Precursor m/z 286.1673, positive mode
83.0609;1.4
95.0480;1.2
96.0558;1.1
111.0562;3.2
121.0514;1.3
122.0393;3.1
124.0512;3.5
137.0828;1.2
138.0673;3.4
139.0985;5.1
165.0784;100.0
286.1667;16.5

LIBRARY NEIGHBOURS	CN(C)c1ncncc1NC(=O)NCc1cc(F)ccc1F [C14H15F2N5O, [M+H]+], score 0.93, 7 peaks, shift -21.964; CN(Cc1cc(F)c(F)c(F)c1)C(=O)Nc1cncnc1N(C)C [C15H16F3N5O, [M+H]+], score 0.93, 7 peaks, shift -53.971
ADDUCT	[M+H]+
CANDIDATE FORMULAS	C12H20FN5O2 (-0.3 ppm), C7H21ClFN9 (+2.7 ppm), C15H19N5O (+3.7 ppm), C9H21F2N5O3 (-4.3 ppm), C15H27NS2 (+5.4 ppm); 14 CHNOPSFCl formulas within 10 ppm
FORMULA	C15H19N5O
SMILES	c1(C(C)NC(=O)Nc2cncnc2N(C)C)ccccc1
NAME	3-[4-(dimethylamino)pyrimidin-5-yl]-1-[(1S)-1-phenylethyl]urea
INSTRUMENT	Bruker timsTOF Pro 2
COLLISION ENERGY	stepped 20/40/60 eV
